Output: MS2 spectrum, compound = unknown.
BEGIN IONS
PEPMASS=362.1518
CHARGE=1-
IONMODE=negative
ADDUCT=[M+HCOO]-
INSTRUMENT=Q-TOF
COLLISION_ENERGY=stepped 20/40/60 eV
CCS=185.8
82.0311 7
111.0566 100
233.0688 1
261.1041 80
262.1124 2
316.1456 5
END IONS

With [M+HCOO]- as the ion type, we get M = 362.1518 - 44.9982 = 317.1536.
Mass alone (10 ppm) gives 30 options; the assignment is C17H20FN3O2, error -1.1 ppm, RDBE 9.
Here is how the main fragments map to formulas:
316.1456 C17H19FN3O2-, loss of formic acid from the adduct (CH2O2)
261.1041 C14H14FN2O2-, loss of C4H7NO2
111.0566 C5H7N2O-, loss of C13H14FNO3
Identified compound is 2-[({[1-(4-fluorophenyl)cyclobutyl]methyl}carbamoyl)amino]-N-(prop-2-yn-1-yl)acetamide; C17H20FN3O2; C#CCNC(=O)CNC(=O)NCC1(c2ccc(F)cc2)CCC1
